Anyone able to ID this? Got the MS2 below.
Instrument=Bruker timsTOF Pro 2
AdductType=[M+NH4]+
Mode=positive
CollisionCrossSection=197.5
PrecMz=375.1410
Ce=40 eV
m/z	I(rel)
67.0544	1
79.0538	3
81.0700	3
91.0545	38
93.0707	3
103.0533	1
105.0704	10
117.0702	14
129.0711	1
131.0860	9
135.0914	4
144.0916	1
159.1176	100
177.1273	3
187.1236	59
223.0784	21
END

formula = C16H23NO4S2
smiles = O=S1(=O)CCC(NS(=O)(=O)c2ccc(C3CCCCC3)cc2)C1
name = 4-cyclohexyl-N-(1,1-dioxo-1lambda6-thiolan-3-yl)benzene-1-sulfonamide
